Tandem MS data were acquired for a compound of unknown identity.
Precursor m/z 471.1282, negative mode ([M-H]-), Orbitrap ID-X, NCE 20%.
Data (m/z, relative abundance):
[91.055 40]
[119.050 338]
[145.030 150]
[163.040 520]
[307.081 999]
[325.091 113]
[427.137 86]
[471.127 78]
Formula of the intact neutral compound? C24H24O10. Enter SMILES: C1(OC(=Cc2ccccc2)C(=O)O)OC(COC(=O)C=Cc2ccc(O)cc2)C(O)C(O)C1O.
